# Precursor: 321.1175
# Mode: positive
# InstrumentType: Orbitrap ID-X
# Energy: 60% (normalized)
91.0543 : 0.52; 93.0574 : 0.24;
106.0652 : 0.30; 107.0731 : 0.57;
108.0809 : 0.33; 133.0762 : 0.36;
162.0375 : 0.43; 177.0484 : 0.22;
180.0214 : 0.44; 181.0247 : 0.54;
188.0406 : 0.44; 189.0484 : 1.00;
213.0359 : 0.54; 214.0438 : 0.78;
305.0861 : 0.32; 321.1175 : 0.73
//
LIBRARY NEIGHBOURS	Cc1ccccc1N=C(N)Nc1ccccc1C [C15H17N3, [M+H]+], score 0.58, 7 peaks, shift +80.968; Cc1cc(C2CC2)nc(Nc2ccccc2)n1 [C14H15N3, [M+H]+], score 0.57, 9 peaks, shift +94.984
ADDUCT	[M+H]+
CANDIDATE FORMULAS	C15H17FN4OS (-1.5 ppm), C18H16N4S (+2.0 ppm), C9H20Cl2F2N6 (+2.4 ppm), C12H23F3O2S2 (+3.3 ppm); 28 CHNOPSFCl formulas within 5 ppm
FORMULA	C18H16N4S
SMILES	n1cnc(Nc2cccc(C)c2)c2sc3c(C)cc(C)nc3c12
